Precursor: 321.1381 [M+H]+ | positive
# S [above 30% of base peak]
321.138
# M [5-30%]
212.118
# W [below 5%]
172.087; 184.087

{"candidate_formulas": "C15H20N4O2S (+0.4 ppm), C13H22FN2O4P (+2.2 ppm), C10H20F4N4OS (+4.5 ppm), C14H24O6S (+4.6 ppm); 24 CHNOPSFCl formulas within 5 ppm", "formula": "C15H20N4O2S", "precursor_ion": "C15H21N4O2S+", "fragments": "212.118 C13H14N3+", "rdbe": "8", "smiles": "O=S(C)(=O)N(C)C1CCN(c2nc3ccccc3nc2C)C1", "instrument": "Orbitrap ID-X", "collision_energy": "NCE 20"}
